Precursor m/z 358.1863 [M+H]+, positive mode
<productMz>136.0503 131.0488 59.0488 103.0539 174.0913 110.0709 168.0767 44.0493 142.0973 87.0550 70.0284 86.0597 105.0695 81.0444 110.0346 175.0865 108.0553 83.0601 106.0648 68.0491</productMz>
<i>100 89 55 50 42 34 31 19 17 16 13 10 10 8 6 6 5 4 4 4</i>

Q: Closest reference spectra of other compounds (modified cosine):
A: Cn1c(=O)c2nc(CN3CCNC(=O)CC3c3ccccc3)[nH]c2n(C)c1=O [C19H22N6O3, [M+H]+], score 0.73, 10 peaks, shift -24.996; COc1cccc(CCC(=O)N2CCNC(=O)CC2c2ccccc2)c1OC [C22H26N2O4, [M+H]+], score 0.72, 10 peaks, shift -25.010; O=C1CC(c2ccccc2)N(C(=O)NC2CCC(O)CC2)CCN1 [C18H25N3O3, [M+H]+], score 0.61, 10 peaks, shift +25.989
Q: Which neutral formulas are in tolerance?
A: C16H25F2N5S (-2.4 ppm), C18H23N5O3 (-3.0 ppm), C10H25ClFN9O2 (-3.8 ppm); 22 CHNOPSFCl formulas within 5 ppm
Q: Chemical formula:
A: C18H23N5O3
Q: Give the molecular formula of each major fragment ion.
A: 136.0503 C6H6N3O+, 131.0488 C9H7O+, 59.0488 C3H7O+
Q: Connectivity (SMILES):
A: COCCn1ccc(NC(=O)N2CCNC(=O)CC2c2ccccc2)n1
Q: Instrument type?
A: Orbitrap ID-X
Q: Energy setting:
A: NCE 60
